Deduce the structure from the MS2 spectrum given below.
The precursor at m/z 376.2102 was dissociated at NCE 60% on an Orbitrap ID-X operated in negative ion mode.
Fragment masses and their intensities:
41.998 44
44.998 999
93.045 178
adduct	[M+HCOO]-
neutral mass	331.2121
precursor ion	C17H26N7O3-
fragments	93.045 C5H5N2-, 41.998 CNO-
diagnostic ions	41.998 = cyanate
formula	C16H25N7O
rdbe	8
groups	urea; piperidine; pyrazole
smiles	Cc1nc(C)n(CC2CCCN(C(=O)NC(C)c3cn[nH]c3)C2)n1
